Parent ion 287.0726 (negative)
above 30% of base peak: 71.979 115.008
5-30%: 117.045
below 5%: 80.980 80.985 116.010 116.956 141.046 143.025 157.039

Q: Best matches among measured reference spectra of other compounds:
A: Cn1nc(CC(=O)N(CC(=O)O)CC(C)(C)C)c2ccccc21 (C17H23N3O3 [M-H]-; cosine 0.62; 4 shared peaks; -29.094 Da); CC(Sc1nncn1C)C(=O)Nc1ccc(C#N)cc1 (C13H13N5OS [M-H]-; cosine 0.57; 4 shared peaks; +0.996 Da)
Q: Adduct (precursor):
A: [M-H]-
Q: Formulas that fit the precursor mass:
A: C12H12N6OS (+1.9 ppm), C8H17FN2O6S (+2.6 ppm), C7H7F3N10 (-2.9 ppm), C7H12F4N6S (+6.4 ppm), C7H18FN4O3PS (-7.8 ppm); 49 CHNOPSFCl formulas within 10 ppm
Q: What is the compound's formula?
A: C12H12N6OS
Q: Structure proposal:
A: Cn1nnnc1SCCC(=O)Nc1ccccc1C#N
Q: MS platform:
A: Bruker timsTOF Pro 2
Q: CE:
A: 60 eV
Q: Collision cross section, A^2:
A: 167.1
